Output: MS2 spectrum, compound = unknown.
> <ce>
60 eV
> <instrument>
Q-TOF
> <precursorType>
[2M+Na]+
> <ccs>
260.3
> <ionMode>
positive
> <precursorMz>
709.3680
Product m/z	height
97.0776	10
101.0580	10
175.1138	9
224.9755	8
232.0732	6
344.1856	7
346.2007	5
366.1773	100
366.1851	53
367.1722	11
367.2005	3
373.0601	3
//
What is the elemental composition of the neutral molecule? C19H25N3O3
Structure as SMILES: COc1ccc(C(=O)NCc2cnn(C)c2C)cc1OC1CCCC1
Compound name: 3-(cyclopentyloxy)-N-[(1,5-dimethyl-1H-pyrazol-4-yl)methyl]-4-methoxybenzamide
